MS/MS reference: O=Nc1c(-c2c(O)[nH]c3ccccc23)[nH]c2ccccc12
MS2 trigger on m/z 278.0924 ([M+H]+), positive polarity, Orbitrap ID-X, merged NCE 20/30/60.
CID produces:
STRONG: [260.0823 [C16H10N3O+] / 261.0899 [C16H11N3O+] / 278.0927 [C16H12N3O2+]]
MEDIUM: [132.0443 [C8H6NO+] / 205.0763 / 218.0843 [C15H10N2+] / 232.0873 [C15H10N3+] / 233.0952 [C15H11N3+]]
WEAK: [46.0651 / 104.0493 [C7H6N+] / 206.0841 / 217.0766 [C15H9N2+] / 231.0795 [C15H9N3+] / 234.0793 / 262.0741]
